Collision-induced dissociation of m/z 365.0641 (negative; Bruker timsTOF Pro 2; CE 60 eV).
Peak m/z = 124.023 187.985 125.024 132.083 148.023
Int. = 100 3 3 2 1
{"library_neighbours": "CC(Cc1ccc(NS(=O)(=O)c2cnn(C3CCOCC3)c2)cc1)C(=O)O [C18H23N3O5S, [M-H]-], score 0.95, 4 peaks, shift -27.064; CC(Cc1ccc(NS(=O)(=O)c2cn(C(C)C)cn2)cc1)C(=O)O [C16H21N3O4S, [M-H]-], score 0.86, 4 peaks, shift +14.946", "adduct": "[M-H]-", "neutral_mass": "366.0708", "candidate_formulas": "C10H17F3N2O7S (+1.4 ppm), C16H18N2O4S2 (+1.6 ppm), C9H23N2O7PS2 (+8.0 ppm); 159 CHNOPSFCl formulas within 10 ppm", "formula": "C16H18N2O4S2", "fragments": "124.023 C6H6NS-", "smiles": "CC(Cc1ccc(NS(=O)(=O)c2cnc(C3CC3)s2)cc1)C(=O)O"}
